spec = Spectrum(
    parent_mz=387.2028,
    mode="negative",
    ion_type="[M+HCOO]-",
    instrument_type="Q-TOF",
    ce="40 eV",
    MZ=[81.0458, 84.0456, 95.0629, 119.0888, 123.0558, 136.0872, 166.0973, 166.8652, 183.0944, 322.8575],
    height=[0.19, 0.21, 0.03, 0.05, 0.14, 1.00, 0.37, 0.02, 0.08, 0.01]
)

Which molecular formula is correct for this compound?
C19H26N4O2
Q: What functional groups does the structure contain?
urea; benzene ring; morpholine; pyrazole
Structure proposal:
Cc1cc(C)c(CNC(=O)N2CCOC(c3ccnn3C)C2)c(C)c1
